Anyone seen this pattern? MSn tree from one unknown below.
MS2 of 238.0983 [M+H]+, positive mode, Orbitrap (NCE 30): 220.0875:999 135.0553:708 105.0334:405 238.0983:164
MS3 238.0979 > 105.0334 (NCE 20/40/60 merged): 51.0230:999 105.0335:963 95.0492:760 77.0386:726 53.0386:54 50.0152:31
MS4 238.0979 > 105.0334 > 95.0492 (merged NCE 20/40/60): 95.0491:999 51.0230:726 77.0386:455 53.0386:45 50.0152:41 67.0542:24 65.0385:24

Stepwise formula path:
C14H12N3O+ -(C7H7N3)-> C7H5O+
1. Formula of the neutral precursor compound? C14H11N3O
2. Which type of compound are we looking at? Organoheterocyclic compounds / Pyrrolopyridines
3. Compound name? OAC1
4. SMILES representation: c1ccc(C(=O)Nc2cc3cc[nH]c3cn2)cc1
